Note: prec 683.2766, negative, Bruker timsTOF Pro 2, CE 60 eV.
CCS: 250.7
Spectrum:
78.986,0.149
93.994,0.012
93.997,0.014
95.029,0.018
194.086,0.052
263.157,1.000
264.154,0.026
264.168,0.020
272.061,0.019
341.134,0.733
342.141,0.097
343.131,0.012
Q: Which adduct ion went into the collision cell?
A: [2M-H]-
Q: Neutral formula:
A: C16H23FN2O3S
Q: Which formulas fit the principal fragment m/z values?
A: 263.157 C15H20FN2O-; 78.986 CH3O2S-
Q: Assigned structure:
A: CC(NS(C)(=O)=O)C(=O)NC(c1cccc(F)c1)C1CCCC1
